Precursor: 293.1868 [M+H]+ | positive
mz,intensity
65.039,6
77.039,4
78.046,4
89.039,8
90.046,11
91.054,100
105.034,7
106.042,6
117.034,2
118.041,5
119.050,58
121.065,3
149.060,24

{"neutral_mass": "292.1787", "candidate_formulas": "C9H24N8OS (+0.5 ppm), C16H24N2O3 (+2.8 ppm), C14H26F2N2S (+3.6 ppm), C14H21FN6 (-5.6 ppm); 14 CHNOPSFCl formulas within 10 ppm", "formula": "C16H24N2O3", "precursor_ion": "C16H25N2O3+", "fragments": "149.060 C9H9O2+, 119.050 C8H7O+, 91.054 C7H7+", "diagnostic_ions": "105.034 = benzoyl; 91.054 = benzyl/tropylium; 77.039 = phenyl", "groups": "ester, amide, methoxy, tertiary amine, benzene ring", "smiles": "CCN(CC(=O)NC(C)C)Cc1cccc(C(=O)OC)c1", "instrument": "Bruker timsTOF Pro 2", "collision_energy": "60 eV", "ccs": "173.2"}
